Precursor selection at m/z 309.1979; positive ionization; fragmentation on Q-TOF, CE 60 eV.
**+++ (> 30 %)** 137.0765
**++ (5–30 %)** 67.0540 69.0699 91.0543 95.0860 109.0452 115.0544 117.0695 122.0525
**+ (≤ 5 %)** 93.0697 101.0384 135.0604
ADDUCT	[M+H]+
FORMULA	C17H25FN2O2
SMILES	Cc1cc(CNC(=O)NC(C)C2CCOCC2)cc(C)c1F
